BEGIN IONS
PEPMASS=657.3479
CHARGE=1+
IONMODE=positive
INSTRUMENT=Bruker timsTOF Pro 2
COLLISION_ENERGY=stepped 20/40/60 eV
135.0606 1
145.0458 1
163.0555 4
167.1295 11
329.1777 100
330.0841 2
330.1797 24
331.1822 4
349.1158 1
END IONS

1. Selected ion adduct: [2M+H]+
2. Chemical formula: C18H21FN4O
3. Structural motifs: amide; benzene ring; aryl fluoride
4. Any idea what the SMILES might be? CC(C)c1nnc2n1CCN(C(=O)C1CC1c1ccc(F)cc1)C2
